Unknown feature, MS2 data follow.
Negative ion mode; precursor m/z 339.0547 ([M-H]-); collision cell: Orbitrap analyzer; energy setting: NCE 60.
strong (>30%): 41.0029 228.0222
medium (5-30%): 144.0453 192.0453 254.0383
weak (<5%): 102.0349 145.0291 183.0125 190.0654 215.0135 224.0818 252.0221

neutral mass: 340.0615
fragments: 228.0222 C13H7ClNO-, 192.0453 C13H6NO-
formula: C18H13ClN2O3
rdbe: 13
smiles: Cc1cc(C(=O)Nc2ccc(Cl)cc2C(=O)c2ccccc2)on1
